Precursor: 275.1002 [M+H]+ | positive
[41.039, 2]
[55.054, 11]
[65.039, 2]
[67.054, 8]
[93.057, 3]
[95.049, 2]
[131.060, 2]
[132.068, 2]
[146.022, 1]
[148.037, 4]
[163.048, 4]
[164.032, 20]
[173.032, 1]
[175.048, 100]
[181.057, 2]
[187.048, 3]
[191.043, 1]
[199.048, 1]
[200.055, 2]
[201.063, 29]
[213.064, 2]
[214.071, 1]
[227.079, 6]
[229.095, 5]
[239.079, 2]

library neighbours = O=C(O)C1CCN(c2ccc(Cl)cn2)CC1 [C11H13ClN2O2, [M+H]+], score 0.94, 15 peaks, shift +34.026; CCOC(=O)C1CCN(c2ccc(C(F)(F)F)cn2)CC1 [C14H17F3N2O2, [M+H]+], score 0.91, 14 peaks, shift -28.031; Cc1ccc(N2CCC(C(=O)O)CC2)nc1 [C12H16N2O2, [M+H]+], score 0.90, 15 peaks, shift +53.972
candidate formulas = C12H13F3N2O2 (0.0 ppm), C17H16ClF (+1.7 ppm), C13H17F2O2P (-1.8 ppm), C14H17ClF2O (-2.5 ppm), C9H20ClFN2O2S (+4.1 ppm); 15 CHNOPSFCl formulas within 5 ppm
formula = C12H13F3N2O2
groups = carboxylic acid; pyridine; piperidine; trifluoromethyl
smiles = O=C(O)C1CCN(c2ccc(C(F)(F)F)cn2)CC1
instrument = Orbitrap ID-X
collision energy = 60% (normalized)
